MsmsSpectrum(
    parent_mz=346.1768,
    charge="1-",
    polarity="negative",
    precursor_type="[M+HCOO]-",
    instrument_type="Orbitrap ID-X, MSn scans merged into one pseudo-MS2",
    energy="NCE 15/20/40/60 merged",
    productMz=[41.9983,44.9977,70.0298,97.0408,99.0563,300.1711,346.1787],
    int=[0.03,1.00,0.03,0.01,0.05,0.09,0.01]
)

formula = C17H23N3O2
smiles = CC1(C)CCC(NC(=O)N2CCNC(=O)C2)c2ccccc21
